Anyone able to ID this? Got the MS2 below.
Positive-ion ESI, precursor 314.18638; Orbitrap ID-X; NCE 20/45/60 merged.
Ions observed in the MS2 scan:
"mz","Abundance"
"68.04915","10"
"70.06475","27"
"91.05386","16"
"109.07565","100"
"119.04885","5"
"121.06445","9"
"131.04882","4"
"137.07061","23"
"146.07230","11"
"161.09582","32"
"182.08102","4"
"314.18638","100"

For [M+H]+ the neutral molecule weighs 314.18638 - 1.0073 = 313.1791.
5 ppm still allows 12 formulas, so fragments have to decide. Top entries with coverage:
C18H23N3O2 +0.2 ppm, 98%
C11H23N9S -1.9 ppm, 63%
C13H24ClN7 +3.0 ppm, 95%
C15H24FN3O3 -3.4 ppm, 98%
Equal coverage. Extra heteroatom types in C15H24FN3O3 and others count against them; C18H23N3O2 stands (+0.2 ppm, RDBE 9).
Proposed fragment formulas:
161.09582 C11H13O+, loss of C7H11N3O
137.07061 C7H9N2O+, loss of C11H15NO
109.07565 C6H9N2+, loss of C12H15NO2
91.05386 C7H7+, loss of C11H17N3O2; benzyl/tropylium
70.06475 C4H8N+, loss of C14H16N2O2; pyrrolinium (proline/pyrrolidine immonium)
Fragment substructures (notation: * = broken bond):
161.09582 *CCCC(*)c1ccc(OC)cc1
137.07061 *C(=O)Cc1c(C)n[nH]c1C
109.07565 *Cc1c(C)n[nH]c1C
70.06475 *C1CCCN1*
Answer: C18H23N3O2, N1(C(=O)Cc2c(C)n[nH]c2C)CCCC1c1ccc(OC)cc1
